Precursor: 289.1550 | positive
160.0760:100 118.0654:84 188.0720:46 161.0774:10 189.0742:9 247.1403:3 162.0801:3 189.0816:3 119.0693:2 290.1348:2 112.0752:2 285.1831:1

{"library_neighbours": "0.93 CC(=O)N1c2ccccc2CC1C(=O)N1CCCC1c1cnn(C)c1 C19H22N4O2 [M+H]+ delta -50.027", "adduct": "[M+H]+", "candidate_formulas": "C16H20N2O3 (+1.1 ppm), C11H23F3N2OS (-2.1 ppm), C12H24F3O2P (+3.9 ppm), C16H23ClF2 (+7.2 ppm); 20 CHNOPSFCl formulas within 10 ppm", "formula": "C16H20N2O3", "fragments": "188.0720 C11H10NO2+, 160.0760 C10H10NO+, 118.0654 C8H8N+", "smiles": "CC(=O)N1c2ccccc2CC1C(=O)N1CCOC(C)C1", "instrument": "Bruker timsTOF Pro 2", "collision_energy": "20 eV", "ccs": "162.6"}
